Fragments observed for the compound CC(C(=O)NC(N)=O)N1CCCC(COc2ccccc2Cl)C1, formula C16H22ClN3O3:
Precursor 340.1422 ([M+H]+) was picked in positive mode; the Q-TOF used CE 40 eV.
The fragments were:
S, 30-100%: 252.116
M, 5-30%: 72.082	110.097	125.121
W, 0-5%: 96.081	124.113
Ion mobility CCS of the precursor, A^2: 179.7
